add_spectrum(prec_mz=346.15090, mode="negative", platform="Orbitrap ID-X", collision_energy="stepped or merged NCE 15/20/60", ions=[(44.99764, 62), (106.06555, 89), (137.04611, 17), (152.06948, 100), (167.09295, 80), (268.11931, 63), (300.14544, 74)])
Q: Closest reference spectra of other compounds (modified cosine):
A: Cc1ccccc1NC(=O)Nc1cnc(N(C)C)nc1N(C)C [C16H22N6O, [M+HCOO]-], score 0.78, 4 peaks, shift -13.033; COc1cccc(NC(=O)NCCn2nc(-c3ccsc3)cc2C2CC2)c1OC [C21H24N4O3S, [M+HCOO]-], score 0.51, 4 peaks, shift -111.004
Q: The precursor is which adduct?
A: [M+HCOO]-
Q: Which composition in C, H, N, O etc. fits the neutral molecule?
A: C15H19N5O2
Q: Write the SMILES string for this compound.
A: COc1ncc(NC(=O)Nc2cccc(C)c2)c(N(C)C)n1
